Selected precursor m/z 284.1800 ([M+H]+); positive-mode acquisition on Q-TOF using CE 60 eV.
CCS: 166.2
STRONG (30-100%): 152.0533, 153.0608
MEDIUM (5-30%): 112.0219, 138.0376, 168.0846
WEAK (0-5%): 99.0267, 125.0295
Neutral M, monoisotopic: 283.1718
Report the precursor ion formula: C14H26N3OS+
Major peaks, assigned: 168.0846 C9H14NS+; 153.0608 C8H11NS+; 152.0533 C8H10NS+; 138.0376 C7H8NS+; 125.0295 C6H7NS+; 112.0219 C5H6NS+
Peak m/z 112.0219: C5H6NS+
Best-fit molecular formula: C14H25N3OS
List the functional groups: urea; thiazole
Which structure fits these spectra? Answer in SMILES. CCN(CC)C(=O)NC(C)c1nc(C(C)(C)C)cs1
